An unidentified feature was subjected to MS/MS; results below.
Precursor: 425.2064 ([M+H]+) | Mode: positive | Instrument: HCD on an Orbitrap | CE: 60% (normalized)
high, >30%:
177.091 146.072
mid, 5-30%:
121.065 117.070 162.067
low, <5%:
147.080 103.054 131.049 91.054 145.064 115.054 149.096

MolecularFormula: C24H28N2O5
What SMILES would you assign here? c1(OC)cc2c(cc1OC)C(NC(=O)COc1cccc3c1ccn3CCOC)CC2
